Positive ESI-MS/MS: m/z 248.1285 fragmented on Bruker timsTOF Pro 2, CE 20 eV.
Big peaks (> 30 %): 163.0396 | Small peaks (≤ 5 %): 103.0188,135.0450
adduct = [M+H]+
formula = C14H17NO3
fragments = 163.0396 C9H7O3+; 135.0450 C8H7O2+
smiles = c1cc(C(=O)N(CC)C2CC2)ccc1C(=O)OC
name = methyl 4-[cyclopropyl(ethyl)carbamoyl]benzoate
